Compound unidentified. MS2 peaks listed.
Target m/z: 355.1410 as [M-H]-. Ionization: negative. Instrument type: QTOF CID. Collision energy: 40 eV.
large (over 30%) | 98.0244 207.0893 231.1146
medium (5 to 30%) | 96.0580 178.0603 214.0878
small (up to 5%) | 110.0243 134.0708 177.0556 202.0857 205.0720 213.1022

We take [M-H]-, so the intact neutral weighs 355.1410 + 1.0073 = 356.1483 Da.
Within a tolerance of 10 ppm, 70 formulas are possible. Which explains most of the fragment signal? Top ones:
C18H20N4O4 -0.5 ppm, 100%
C13H21ClN8O2 +1.9 ppm, 100%
C12H21N8O3P +2.4 ppm, 100%
Tie-break: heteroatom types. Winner C18H20N4O4 (-0.5 ppm, RDBE 11); runner-up C13H21ClN8O2 needs more element kinds.
Working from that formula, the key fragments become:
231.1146 C13H15N2O2-, loss of C5H4N2O2
214.0878 C13H12NO2-, loss of C5H7N3O2
207.0893 C9H11N4O2-, loss of C9H8O2
178.0603 C8H8N3O2-, loss of C10H11NO2
110.0243 C5H4NO2-, loss of C13H15N3O2
98.0244 C4H4NO2-, loss of C14H15N3O2
96.0580 C4H6N3-, loss of C14H13NO4
Substructure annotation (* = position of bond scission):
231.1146 *NC(=O)C1CC(=O)N(Cc2ccc(C)cc2)C1
214.0878 *C(=O)C1CC(=O)N(Cc2ccc(C)cc2)C1
110.0243 *C(=O)C1CC(=O)N(*)C1
96.0580 *Cn1ccc(N*)n1
On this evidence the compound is 2-(3-{1-[(4-methylphenyl)methyl]-5-oxopyrrolidine-3-amido}-1H-pyrazol-1-yl)acetic acid (C18H20N4O4), SMILES Cc1ccc(CN2CC(C(=O)Nc3ccn(CC(=O)O)n3)CC2=O)cc1.
Isomeric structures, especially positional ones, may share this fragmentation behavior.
